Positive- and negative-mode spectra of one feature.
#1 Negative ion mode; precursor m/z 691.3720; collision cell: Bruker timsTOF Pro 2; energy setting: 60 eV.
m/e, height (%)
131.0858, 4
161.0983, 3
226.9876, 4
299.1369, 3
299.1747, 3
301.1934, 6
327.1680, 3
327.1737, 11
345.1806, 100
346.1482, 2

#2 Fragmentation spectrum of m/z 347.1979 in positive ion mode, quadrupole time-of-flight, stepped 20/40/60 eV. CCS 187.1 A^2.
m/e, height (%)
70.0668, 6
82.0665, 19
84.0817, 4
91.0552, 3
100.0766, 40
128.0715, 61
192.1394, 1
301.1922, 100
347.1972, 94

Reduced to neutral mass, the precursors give 346.1896 from 691.3720 as [2M-H]-, 346.1906 from 347.1979 as [M+H]+.
1. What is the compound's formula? C19H26N2O4
2. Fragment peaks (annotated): from the [M+H]+ precursor, 301.1922 C18H25N2O2+, 128.0715 C6H10NO2+, 100.0766 C5H10NO+, 82.0665 C5H8N+, 70.0668 C4H8N+
3. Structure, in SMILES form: O=C(CN1CCCC1C(=O)O)NCC1(c2ccccc2)CCOCC1
